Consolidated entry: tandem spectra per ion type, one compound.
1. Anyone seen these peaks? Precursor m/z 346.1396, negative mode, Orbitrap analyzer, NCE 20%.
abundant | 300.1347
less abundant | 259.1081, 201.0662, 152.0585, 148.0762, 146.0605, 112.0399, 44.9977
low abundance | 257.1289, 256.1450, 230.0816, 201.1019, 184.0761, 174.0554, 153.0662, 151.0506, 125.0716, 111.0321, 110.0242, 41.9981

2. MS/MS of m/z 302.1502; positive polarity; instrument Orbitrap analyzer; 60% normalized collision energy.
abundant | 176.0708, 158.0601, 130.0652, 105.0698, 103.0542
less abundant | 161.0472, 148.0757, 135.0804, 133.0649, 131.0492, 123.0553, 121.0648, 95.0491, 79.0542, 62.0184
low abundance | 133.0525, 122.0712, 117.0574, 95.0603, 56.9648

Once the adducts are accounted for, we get 301.1414 from 346.1396 as [M+HCOO]-, 301.1429 from 302.1502 as [M+H]+.
FORMULA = C16H19N3O3
FRAGMENTS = from the [M+H]+ precursor, 176.0708 C10H10NO2+; 158.0601 C10H8NO+; 130.0652 C9H8N+; 105.0698 C8H9+; 103.0542 C8H7+
SMILES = CCc1onc(C)c1NC(=O)N1CCc2ccc(O)cc2C1
